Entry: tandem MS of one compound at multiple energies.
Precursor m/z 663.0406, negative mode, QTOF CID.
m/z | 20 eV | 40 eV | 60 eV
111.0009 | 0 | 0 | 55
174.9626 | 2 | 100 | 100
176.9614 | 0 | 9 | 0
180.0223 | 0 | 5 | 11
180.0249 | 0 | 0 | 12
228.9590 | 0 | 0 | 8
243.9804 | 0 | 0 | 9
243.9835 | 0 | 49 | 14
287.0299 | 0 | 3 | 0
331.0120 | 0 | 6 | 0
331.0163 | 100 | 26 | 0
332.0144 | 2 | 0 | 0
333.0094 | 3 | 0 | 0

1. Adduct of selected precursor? [2M-H]-
2. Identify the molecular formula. C12H13ClN2O5S
3. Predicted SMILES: CC1C(=O)N(C)CN1S(=O)(=O)c1ccc(C(=O)O)cc1Cl
